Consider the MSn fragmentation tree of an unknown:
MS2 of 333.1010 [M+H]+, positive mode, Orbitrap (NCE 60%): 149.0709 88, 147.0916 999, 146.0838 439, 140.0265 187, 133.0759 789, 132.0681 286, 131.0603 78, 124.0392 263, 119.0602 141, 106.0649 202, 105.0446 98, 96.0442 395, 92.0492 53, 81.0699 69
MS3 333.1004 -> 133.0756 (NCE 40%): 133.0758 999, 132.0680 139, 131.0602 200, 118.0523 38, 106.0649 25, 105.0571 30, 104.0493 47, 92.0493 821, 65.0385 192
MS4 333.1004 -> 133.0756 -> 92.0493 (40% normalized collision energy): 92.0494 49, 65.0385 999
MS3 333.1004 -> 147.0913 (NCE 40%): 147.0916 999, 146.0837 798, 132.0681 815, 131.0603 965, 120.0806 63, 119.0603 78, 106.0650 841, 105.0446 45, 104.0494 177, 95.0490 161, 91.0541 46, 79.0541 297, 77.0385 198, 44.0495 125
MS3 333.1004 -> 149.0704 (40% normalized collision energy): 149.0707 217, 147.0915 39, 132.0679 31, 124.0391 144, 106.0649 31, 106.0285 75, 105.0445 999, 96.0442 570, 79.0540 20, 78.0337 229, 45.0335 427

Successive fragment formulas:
C15H17N4O3S+ -(C7H8N2O3S)-> C8H9N2+ -(C2H3N)-> C6H6N+
C15H17N4O3S+ -(C6H6N2O3S)-> C9H11N2+
C15H17N4O3S+ -(C7H8N2O2S)-> C8H9N2O+
Question: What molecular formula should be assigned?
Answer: C15H16N4O3S
Question: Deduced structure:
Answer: CN1c2ccccc2N(CCNC(=O)c2ccccn2)S1(=O)=O
